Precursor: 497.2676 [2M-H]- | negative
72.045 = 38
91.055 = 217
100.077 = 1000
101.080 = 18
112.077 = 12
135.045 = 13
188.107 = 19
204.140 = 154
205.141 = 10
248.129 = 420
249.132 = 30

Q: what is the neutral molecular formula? C14H19NO3
Annotate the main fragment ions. 248.129 C14H18NO3-; 100.077 C5H10NO-; 91.055 C7H7-
Structure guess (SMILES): CCC(C)C(=O)NCCc1cccc(C(=O)O)c1
Instrument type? Bruker timsTOF Pro 2
Which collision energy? 60 eV
Collision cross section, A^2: 219.4
